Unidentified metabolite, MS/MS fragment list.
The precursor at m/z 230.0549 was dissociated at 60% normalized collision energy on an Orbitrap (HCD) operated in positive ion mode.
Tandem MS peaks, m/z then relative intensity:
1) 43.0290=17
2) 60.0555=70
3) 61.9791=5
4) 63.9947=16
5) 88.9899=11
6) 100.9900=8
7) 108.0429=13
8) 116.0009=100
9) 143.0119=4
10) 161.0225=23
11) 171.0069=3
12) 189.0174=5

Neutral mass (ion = [M+H]+): 230.0549 - 1.0073 = 229.0476 Da.
For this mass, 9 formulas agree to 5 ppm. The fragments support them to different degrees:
C6H8ClN7O -1.1 ppm, 98%
C9H9F2N3S -3.9 ppm, 43%
C11H7N3O3 -4.9 ppm, 50%
C6H8ClN7O explains m/z 108.0429 as C4H4N4+, a fragment for which C11H7N3O3 has no subformula.
Fragment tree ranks C6H8ClN7O first (-1.1 ppm, RDBE 6).
Annotated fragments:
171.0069 C5H4ClN4O+, loss of CH5N3
143.0119 C4H4ClN4+, loss of C2H5N3O
108.0429 C4H4N4+, loss of C2H5ClN3O
60.0555 CH6N3+, loss of C5H3ClN4O
43.0290 CH3N2+, loss of C5H6ClN5O
Bond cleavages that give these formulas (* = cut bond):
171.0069 *C(=O)c1nc(Cl)c(N)nc1N
143.0119 *c1nc(Cl)c(N)nc1N
108.0429 *c1nc(*)c(N)nc1N
60.0555 *N=C(N)N
Spectrum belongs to Amiloride (C6H8ClN7O); structure given as NC(N)=NC(=O)c1nc(Cl)c(N)nc1N.
Closely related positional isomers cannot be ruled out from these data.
